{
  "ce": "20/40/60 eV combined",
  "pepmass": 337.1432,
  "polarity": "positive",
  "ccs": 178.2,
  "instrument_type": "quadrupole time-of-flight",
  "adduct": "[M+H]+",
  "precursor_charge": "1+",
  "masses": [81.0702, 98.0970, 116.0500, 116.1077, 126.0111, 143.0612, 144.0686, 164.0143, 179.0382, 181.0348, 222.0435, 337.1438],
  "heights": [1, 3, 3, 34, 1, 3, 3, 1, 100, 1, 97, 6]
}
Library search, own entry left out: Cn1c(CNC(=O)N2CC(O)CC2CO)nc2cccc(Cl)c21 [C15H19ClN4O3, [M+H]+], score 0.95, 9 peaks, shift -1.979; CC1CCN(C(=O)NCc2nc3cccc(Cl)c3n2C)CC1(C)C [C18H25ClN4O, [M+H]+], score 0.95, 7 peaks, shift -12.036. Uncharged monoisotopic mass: 336.1353. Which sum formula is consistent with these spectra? C16H21ClN4O2. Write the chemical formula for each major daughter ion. 222.0435 C10H9ClN3O+; 179.0382 C9H8ClN2+; 116.1077 C6H14NO+; 98.0970 C6H12N+. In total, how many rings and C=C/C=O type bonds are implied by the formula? 8. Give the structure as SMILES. c1cc(Cl)c2c(c1)nc(CNC(=O)N1CCCC(CO)C1)n2C.
